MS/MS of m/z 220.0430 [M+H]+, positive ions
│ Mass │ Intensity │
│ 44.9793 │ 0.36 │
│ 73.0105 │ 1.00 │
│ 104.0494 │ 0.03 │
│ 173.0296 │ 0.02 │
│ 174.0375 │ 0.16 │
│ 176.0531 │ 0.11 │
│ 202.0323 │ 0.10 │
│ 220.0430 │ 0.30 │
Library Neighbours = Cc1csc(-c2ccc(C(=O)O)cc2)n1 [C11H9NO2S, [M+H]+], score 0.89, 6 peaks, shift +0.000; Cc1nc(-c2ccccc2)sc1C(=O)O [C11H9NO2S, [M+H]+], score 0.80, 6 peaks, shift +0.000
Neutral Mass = 219.0354
Formula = C11H9NO2S
Fragments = 202.0323 C11H8NOS+, 176.0531 C10H10NS+, 174.0375 C10H8NS+
Smiles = Cc1cnc(-c2cccc(C(=O)O)c2)s1
Instrument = Orbitrap ID-X
Collision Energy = NCE 45%
